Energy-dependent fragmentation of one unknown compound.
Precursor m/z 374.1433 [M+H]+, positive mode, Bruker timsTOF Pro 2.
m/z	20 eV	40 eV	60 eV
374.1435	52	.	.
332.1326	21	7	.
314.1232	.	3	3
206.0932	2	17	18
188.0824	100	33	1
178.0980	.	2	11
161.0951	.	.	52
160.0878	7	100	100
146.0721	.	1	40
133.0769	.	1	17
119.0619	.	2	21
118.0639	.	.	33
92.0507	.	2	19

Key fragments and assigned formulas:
332.1326 C16H16F2N5O+, 188.0824 C10H10N3O+
Which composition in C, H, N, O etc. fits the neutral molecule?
C18H17F2N5O2
Candidate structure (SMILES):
CC(=O)Nc1cc(F)c(F)cc1NC(=O)c1cc(C)nc2c1c(C)nn2C
